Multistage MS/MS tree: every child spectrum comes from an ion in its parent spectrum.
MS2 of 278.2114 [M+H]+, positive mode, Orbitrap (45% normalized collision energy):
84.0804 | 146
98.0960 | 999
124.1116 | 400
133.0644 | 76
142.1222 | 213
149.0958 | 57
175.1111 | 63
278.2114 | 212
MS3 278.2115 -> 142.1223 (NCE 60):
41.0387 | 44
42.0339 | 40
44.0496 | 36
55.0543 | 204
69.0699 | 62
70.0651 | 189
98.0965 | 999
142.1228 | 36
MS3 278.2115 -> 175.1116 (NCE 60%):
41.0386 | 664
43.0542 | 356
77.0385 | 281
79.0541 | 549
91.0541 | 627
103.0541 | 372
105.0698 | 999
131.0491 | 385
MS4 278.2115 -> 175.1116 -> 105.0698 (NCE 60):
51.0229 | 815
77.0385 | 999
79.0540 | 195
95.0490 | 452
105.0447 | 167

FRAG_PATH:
C17H28NO2+ -(C9H12O)-> C8H16NO+
C17H28NO2+ -(C5H13NO)-> C12H15O+ -(C4H6O)-> C8H9+
formula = C17H27NO2
smiles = CCCc1ccc(OCC(O)CN2CCCCC2)cc1
